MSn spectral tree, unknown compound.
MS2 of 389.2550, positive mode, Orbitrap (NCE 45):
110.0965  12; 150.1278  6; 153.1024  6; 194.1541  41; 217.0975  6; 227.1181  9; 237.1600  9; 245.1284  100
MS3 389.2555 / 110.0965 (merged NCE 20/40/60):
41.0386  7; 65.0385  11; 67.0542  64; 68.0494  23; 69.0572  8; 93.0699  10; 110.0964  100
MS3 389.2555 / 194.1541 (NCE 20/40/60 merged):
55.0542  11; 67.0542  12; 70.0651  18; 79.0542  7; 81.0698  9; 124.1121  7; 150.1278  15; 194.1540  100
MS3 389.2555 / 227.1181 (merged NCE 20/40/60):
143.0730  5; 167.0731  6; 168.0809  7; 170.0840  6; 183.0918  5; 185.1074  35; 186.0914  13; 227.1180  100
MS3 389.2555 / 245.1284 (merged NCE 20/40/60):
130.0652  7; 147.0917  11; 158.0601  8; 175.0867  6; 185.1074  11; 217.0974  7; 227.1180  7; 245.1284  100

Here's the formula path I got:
C21H33N4O3+, minus C14H21N3O3 gives C7H12N+
C21H33N4O3+, minus C7H18N2O2 gives C14H15N2O+
C21H33N4O3+, minus C7H16N2O gives C14H17N2O2+
Adduct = [M+H]+
Formula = C21H32N4O3
Smiles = CC(=O)Nc1ccc(C(=O)NCCCN2CCOCC2)c(N2CCCCC2)c1
Name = 4-ACETAMIDO-N-[3-(MORPHOLIN-4-YL)PROPYL]-2-(PIPERIDIN-1-YL)BENZAMIDE
